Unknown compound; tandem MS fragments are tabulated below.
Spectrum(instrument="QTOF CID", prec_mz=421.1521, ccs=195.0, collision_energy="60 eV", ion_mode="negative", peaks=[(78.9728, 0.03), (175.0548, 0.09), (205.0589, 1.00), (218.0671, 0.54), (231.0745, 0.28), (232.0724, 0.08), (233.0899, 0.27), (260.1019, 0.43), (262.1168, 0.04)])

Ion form [M-H]-; neutral M computed as 421.1521 + 1.0073 = 422.1594.
formula_candidates=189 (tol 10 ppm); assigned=C20H24F2N4O2S; error=+1.4 ppm; rdbe=10
Major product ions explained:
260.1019 C14H12F2N3-, loss of C6H11NO2S
233.0899 C13H11F2N2-, loss of C7H12N2O2S
231.0745 C13H9F2N2-, loss of C7H14N2O2S
205.0589 C11H7F2N2-, loss of C9H16N2O2S
175.0548 C6H11N2O2S-, loss of C14H12F2N2
Cleaved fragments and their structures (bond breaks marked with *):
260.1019 *N1CCC(c2ncc(-c3ccc(F)c(F)c3)[nH]2)CC1
175.0548 *N(*)S(=O)(=O)N1CC2CCC1C2
Hence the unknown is O=S(=O)(N1CCC(c2ncc(-c3ccc(F)c(F)c3)[nH]2)CC1)N1CC2CCC1C2, corresponding to C20H24F2N4O2S.
